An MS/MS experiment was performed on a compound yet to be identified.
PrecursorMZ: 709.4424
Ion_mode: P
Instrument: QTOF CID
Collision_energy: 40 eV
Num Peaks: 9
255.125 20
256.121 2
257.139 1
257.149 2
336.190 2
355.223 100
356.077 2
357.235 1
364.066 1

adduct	[2M+H]+
formula	C19H26N6O
groups	amide, tertiary amine, benzene ring, piperazine
smiles	CN1CCN(Cc2ccc(C(=O)Nc3nnc(C4CC4)n3C)cc2)CC1
